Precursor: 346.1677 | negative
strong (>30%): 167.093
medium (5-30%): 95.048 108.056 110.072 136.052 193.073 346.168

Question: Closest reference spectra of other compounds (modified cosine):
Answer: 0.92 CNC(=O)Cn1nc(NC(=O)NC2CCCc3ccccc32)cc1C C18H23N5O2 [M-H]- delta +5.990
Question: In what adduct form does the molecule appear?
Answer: [M-H]-
Question: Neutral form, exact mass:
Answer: 347.1758
Question: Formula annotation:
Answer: C17H22FN5O2
Question: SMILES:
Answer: CNC(=O)Cn1nc(NC(=O)NC(C)c2ccc(C)c(F)c2)cc1C
Question: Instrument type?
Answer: Bruker timsTOF Pro 2
Question: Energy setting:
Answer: 20/40/60 eV combined
Question: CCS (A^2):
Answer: 200.7
